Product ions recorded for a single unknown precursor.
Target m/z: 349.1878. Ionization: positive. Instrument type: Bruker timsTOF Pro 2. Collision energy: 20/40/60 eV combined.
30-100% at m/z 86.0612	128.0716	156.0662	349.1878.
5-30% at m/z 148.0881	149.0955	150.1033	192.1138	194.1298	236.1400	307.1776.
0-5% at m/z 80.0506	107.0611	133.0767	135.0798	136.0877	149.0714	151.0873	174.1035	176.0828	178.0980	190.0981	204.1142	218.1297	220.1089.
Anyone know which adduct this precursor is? [M+H]+
Major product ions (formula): 236.1400 C12H18N3O2+, 194.1298 C10H16N3O+, 156.0662 C7H10NO3+, 128.0716 C6H10NO2+, 86.0612 C4H8NO+
Identify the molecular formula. C17H24N4O4
Q: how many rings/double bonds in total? 8
Output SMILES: CC(=O)N1CCOCC1C(=O)Nc1ccc(N2CCOCC2)nc1C
